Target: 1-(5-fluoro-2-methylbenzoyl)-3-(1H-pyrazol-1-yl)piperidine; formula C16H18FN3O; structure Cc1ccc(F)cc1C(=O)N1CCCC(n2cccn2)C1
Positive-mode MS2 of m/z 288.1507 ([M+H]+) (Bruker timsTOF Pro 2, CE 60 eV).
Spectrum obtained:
```
109.045   100
83.030   24
137.040   12
89.039   2
```
CCS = 162.3
